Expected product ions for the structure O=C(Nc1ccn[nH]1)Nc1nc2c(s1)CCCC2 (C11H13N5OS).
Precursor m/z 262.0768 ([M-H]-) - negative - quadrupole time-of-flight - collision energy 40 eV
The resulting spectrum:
153.050: 0.31 C7H9N2S-, 126.038: 0.07 C6H8NS-, 119.061: 0.06, 108.021: 1.00 C4H2N3O-, 82.042: 0.06 C3H4N3-
CCS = 160.5
